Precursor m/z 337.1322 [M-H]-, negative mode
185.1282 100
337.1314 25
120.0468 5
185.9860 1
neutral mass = 338.1397
candidate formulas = C16H23N2O4P (-0.2 ppm), C17H23ClN2O3 (-0.7 ppm), C15H19FN4O4 (+1.3 ppm), C12H23ClF4N2O2 (+3.1 ppm), C13H18F4N4O2 (+8.5 ppm); 51 CHNOPSFCl formulas within 10 ppm
formula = C17H23ClN2O3
fragments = 185.1282 C9H17N2O2-
groups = carboxylic acid; amide; tertiary amine; benzene ring; aryl chloride
smiles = CN(CC(=O)O)C1CCCN(C(=O)Cc2ccc(Cl)cc2)CC1
instrument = Bruker timsTOF Pro 2
collision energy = 20 eV
ccs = 189.6
